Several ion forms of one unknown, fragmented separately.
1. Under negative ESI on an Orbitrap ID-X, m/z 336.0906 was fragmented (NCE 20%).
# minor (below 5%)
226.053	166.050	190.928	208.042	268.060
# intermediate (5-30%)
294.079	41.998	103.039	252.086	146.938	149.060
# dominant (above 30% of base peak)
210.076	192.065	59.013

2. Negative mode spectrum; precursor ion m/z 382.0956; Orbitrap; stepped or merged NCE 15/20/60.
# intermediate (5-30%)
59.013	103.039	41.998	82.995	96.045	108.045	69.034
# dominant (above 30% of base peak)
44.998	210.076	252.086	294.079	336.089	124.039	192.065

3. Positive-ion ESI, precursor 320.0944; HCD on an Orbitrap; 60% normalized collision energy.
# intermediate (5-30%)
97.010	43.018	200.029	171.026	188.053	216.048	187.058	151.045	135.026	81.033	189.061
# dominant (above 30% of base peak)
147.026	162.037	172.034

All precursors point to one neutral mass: 337.0979 from 336.0906 as [M-H]-; 337.0974 from 382.0956 as [M+HCOO]-; 337.0977 from 320.0944 as [M+H-H2O]+.
Neutral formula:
C16H19NO5S
Main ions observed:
from the [M-H]- precursor, 294.079 C14H16NO4S-, 210.076 C10H12NO4-, 192.065 C10H10NO3-, 59.013 C2H3O2-, 41.998 CNO-
Name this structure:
1-((2-(furan-2-yl)-2-hydroxy-2-(thiophen-2-yl)ethyl)amino)-2-methyl-1-oxopropan-2-yl acetate
Structure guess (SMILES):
CC(=O)OC(C)(C)C(=O)NCC(O)(c1ccco1)c1cccs1
